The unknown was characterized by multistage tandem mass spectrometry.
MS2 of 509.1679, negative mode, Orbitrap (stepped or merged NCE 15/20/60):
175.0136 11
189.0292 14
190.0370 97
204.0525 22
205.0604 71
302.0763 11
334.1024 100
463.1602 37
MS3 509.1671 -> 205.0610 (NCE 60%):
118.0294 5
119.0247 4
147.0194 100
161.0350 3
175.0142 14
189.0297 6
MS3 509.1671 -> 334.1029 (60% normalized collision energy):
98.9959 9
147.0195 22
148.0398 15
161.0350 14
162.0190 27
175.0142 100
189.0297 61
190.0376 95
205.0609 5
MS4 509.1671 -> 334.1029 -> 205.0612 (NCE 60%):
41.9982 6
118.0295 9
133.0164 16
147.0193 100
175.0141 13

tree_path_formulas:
C25H25N4O8- -(C15H16N2O5)-> C10H9N2O3-
C25H25N4O8- -(C10H9NO2)-> C15H16N3O6- -(C5H7NO3)-> C10H9N2O3-
Determine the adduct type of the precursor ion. [M+HCOO]-. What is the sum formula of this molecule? C24H24N4O6. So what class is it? Organic acids and derivatives / Carboxylic acids and derivatives. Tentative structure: c12cc(OC)c(OC)cc1ncn(CC(=O)NC(Cc1c[nH]c3ccccc13)C(=O)OC)c2=O.
